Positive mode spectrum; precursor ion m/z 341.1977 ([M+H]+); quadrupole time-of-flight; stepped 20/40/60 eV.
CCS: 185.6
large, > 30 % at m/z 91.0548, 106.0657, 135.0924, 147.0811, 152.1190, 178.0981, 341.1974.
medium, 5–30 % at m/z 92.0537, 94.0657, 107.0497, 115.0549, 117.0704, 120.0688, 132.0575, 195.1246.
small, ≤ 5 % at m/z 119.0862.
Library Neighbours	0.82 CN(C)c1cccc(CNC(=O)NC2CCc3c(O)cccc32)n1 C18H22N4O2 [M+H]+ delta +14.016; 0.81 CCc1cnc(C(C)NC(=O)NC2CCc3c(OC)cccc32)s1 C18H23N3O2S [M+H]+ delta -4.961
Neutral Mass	340.1899
Formula	C19H24N4O2
Fragments	195.1246 C9H15N4O+; 178.0981 C9H12N3O+; 152.1190 C8H14N3+; 147.0811 C10H11O+; 135.0924 C8H11N2+; 106.0657 C7H8N+; 94.0657 C6H8N+; 91.0548 C7H7+
Smiles	COc1cccc2c1CCC2NC(=O)NCc1cccc(N(C)C)n1
Name	1-{[6-(dimethylamino)pyridin-2-yl]methyl}-3-(4-methoxy-2,3-dihydro-1H-inden-1-yl)urea
